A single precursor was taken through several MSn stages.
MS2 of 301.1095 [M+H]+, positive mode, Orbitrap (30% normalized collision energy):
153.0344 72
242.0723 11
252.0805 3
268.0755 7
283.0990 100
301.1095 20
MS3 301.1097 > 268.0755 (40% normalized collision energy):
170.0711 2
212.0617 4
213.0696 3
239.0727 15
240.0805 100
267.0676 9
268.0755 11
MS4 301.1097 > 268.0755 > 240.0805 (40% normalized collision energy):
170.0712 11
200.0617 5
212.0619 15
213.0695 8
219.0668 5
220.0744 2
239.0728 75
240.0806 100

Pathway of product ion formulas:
C15H14FN4O2+ -(CH5O)-> C14H9FN4O+ -(CO)-> C13H9FN4+
Formula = C15H13FN4O2
Smiles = COc1ccc(C(=O)Nc2cccn3c(C)nnc23)cc1F
Name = 3-FLUORO-4-METHOXY-N-{3-METHYL-[1,2,4]TRIAZOLO[4,3-A]PYRIDIN-8-YL}BENZAMIDE
